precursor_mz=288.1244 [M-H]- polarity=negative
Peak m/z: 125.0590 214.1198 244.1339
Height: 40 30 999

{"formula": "C16H19NO4", "smiles": "O=C(O)C1CN(C(=O)CCC2CCCO2)c2ccccc21", "name": "1-[3-(oxolan-2-yl)propanoyl]-2,3-dihydro-1H-indole-3-carboxylic acid", "instrument": "Bruker timsTOF Pro 2", "collision_energy": "20 eV"}
